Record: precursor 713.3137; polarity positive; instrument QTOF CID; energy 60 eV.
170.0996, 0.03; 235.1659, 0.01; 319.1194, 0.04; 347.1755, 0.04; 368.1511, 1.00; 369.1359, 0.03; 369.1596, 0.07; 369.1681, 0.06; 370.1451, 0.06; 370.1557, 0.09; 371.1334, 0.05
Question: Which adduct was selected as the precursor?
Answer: [2M+Na]+
Question: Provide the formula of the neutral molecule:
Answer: C17H23N5OS
Question: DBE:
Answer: 9
Question: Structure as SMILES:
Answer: NC1CCN(C(=O)C2CCCN(c3ncnc4sccc34)C2)CC1
